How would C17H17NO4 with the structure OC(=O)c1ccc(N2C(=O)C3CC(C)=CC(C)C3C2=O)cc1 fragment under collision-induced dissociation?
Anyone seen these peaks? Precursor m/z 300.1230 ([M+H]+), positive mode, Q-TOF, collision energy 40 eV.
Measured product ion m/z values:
67.054 (126) = C5H7+
77.039 (198) = C6H5+
79.054 (152) = C6H7+
91.055 (127) = C7H7+
107.085 (407) = C8H11+
109.102 (1000) = C8H13+
116.050 (197) = C8H6N+
128.050 (294) = C9H6N+
146.061 (502) = C9H8NO+
164.034 (144) = C8H6NO3+
174.056 (195) = C10H8NO2+
200.034 (369) = C11H6NO3+
